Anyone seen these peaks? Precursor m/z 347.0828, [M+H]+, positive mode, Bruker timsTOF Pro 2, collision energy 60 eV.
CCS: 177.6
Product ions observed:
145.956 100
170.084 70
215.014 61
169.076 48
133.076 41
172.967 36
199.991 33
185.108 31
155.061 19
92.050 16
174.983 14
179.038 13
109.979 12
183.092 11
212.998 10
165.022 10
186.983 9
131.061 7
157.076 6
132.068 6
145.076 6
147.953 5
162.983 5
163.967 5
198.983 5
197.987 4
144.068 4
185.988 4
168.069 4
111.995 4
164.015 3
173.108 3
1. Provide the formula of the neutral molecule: C17H16Cl2N4
2. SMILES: Cn1c(C2CCCN2c2ncc(Cl)cc2Cl)nc2ccccc21
